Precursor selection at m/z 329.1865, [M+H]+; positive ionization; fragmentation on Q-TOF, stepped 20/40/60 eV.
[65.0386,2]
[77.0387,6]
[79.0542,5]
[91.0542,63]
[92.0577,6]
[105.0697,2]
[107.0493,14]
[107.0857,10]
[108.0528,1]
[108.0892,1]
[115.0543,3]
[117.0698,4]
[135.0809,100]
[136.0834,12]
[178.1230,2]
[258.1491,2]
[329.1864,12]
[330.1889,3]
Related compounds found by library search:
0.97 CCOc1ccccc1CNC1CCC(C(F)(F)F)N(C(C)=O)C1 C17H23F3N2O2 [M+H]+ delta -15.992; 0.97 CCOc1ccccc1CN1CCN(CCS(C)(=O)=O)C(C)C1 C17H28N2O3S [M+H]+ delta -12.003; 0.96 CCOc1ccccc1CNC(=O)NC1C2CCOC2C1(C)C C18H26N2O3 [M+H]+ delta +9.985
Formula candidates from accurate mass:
C19H24N2O3 (+1.6 ppm), C16H31ClF2S (-3.3 ppm), C18H29ClO3 (-4.0 ppm), C15H30ClFO4 (-7.4 ppm), C14H22F2N6O (-9.4 ppm); 37 CHNOPSFCl formulas within 10 ppm
Top-ranked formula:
C19H24N2O3
Any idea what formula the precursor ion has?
C19H25N2O3+
Label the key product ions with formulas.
135.0809 C9H11O+, 107.0493 C7H7O+, 91.0542 C7H7+
Connectivity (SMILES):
CCOc1ccccc1CN(C)CC(=O)Nc1ccc(OC)cc1
Molecule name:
2-{[(2-ethoxyphenyl)methyl](methyl)amino}-N-(4-methoxyphenyl)acetamide
